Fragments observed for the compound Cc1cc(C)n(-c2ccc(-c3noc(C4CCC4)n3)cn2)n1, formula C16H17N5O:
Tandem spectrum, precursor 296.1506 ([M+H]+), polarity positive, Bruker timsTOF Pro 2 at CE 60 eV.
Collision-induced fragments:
masses <- c(131.0614, 156.0669, 170.0725, 171.0634, 172.0636, 174.0685, 199.0986, 214.1102, 215.0938)
heights <- c(23, 26, 27, 85, 70, 26, 29, 23, 100)
annotation <- c(NA, "C10H8N2+", "C10H8N3+", NA, NA, "C9H8N3O+", NA, "C11H12N5+", NA)
CCS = 175.4
